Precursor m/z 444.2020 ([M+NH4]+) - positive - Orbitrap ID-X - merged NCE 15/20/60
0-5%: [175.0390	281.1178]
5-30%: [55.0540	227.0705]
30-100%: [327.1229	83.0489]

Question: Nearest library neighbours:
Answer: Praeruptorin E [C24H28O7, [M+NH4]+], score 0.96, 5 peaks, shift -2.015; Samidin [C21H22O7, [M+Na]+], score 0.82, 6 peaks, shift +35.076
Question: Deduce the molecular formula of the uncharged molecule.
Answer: C24H26O7
Question: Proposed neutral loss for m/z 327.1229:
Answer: C5H11NO2
Question: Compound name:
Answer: [8,8-dimethyl-9-(3-methylbut-2-enoyloxy)-2-oxo-9,10-dihydropyrano[2,3-f]chromen-10-yl] 3-methylbut-2-enoate
Question: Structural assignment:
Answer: CC(C)=CC(=O)OC1c2c(ccc3ccc(=O)oc23)OC(C)(C)C1OC(=O)C=C(C)C
Question: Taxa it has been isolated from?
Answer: Glehnia littoralis
